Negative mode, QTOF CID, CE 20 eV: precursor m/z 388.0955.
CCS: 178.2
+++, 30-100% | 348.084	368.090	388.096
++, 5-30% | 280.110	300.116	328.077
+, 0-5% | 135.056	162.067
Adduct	[M-H]-
Formula	C16H18F3N3O3S
Fragments	368.090 C16H16F2N3O3S-, 348.084 C16H15FN3O3S-, 328.077 C16H14N3O3S-
Smiles	Cc1cc(C(=O)NCc2ccc(S(N)(=O)=O)cc2)c(C)n1CC(F)(F)F
